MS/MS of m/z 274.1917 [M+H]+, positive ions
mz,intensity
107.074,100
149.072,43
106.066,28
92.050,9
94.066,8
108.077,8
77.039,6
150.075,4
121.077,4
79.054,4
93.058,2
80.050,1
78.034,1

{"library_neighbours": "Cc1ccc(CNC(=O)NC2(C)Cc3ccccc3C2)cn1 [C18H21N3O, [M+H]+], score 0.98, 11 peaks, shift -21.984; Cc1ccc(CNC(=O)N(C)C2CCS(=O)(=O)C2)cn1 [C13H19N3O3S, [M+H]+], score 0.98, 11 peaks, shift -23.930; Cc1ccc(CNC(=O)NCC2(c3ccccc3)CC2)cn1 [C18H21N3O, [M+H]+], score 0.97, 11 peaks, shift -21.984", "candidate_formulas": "C16H23N3O (+1.1 ppm), C13H24FN3O2 (-3.0 ppm), C14H28NO2P (-4.9 ppm), C11H23F4N3 (+5.9 ppm); 6 CHNOPSFCl formulas within 10 ppm", "formula": "C16H23N3O", "fragments": "149.072 C8H9N2O+, 107.074 C7H9N+, 106.066 C7H8N+, 94.066 C6H8N+, 92.050 C6H6N+", "smiles": "Cc1ccc(CNC(=O)NCC2CCCC3CC23)cn1", "instrument": "Bruker timsTOF Pro 2", "collision_energy": "60 eV", "ccs": "176.1"}
